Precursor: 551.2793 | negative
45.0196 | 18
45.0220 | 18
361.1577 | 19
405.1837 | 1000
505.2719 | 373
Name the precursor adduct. [M+HCOO]-
Formulas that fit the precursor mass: C27H42N2O5S (-0.7 ppm), C18H42ClF2N8O2P (-2.8 ppm), C18H41F2N6O6P (+3.5 ppm); 93 CHNOPSFCl formulas within 5 ppm
Proposed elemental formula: C27H42N2O5S
Exercise: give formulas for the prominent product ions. 505.2719 C27H41N2O5S-
Which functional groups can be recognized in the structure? lactam, ketone, alcohol, thiazole, epoxide
SMILES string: CC(=Cc1csc(C)n1)C1CC2OC2(C)CCCC(C)C(O)C(C)C(=O)C(C)(C)C(O)CC(=O)N1
Compound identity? Ixabepilone
Instrument: Orbitrap ID-X
CE: 15% (normalized)
